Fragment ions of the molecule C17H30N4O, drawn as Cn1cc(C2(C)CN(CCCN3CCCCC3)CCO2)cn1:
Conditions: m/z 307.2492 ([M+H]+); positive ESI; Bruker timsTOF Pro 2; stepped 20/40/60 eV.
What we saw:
Major [above 30% of base peak]: 98.0972 [C6H12N+] 307.2499 [C17H31N4O+] 126.1286 [C8H16N+] 123.0926 [C7H11N2+] | Moderate [5-30%]: 95.0611 [C5H7N2+] 196.1451 [C10H18N3O+] 222.1606 [C12H20N3O+] 114.0923 [C6H12NO+] 84.0812 [C5H10N+] | Minor [below 5%]: 70.0656 [C4H8N+] 96.0814 [C6H10N+] 194.1295 [C10H16N3O+]
Collision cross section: 167.6
